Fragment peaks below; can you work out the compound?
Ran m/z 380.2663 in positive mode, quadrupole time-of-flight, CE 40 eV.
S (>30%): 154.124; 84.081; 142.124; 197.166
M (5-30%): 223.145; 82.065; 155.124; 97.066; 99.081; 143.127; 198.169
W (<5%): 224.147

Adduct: [M+H]+
Formula: C19H33N5O3
Smiles: CCNC(=O)N1CCC(NC(c2nc(C(C)C)no2)C2CCOCC2)CC1
